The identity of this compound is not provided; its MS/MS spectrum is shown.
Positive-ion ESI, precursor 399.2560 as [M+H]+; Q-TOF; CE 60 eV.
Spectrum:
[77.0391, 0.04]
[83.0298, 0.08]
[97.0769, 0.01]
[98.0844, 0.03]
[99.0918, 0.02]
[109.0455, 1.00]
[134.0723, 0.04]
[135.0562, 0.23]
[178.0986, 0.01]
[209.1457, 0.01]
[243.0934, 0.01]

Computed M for [M+H]+: 399.2560 - 1.0073 = 398.2487
Mass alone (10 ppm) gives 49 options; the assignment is C23H31FN4O, error +1.3 ppm, RDBE 10.
Here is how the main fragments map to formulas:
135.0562 C7H7N2O+, loss of C16H25FN2
109.0455 C7H6F+, loss of C16H26N4O; fluorobenzyl
77.0391 C6H5+, loss of C17H27FN4O; phenyl
Output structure CC1CN(Cc2ccc(F)cc2)CCN1C(=O)c1cc(C2CC2)n(C(C)(C)C)n1, formula C23H31FN4O.
